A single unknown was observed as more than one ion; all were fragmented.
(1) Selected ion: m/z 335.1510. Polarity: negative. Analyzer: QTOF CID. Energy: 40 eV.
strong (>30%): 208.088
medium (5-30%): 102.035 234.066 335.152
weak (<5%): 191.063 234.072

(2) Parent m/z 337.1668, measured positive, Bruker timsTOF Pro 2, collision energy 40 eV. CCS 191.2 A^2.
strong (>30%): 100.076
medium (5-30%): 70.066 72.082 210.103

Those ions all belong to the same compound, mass 336.1583 from 335.1510 as [M-H]-, 336.1595 from 337.1668 as [M+H]+.
1. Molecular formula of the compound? C19H20N4O2
2. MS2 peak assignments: from the [M-H]- precursor, 191.063 C13H7N2-, 102.035 C7H4N-
3. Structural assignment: CN1CCOC(C(=O)Nc2ccc(-n3ncc4ccccc43)cc2)C1
